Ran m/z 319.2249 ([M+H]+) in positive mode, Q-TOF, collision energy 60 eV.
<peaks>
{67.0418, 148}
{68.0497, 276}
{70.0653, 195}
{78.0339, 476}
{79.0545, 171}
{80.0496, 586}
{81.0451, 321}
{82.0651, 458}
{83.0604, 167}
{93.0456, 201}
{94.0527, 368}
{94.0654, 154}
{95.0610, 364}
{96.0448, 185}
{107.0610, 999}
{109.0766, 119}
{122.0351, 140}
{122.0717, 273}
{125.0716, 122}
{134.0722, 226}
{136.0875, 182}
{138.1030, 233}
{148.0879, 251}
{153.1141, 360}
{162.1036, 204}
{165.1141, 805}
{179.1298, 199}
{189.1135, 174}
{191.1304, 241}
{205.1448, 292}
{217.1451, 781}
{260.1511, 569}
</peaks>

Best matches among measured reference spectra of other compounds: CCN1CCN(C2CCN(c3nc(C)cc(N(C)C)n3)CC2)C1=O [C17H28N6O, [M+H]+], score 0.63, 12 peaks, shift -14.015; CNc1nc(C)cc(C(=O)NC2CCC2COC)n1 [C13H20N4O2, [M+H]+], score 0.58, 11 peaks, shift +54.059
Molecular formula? C16H26N6O
Molecular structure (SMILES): CCc1nnc(N2CCC3C(C2)NC(=O)N3C(C)C)nc1CC
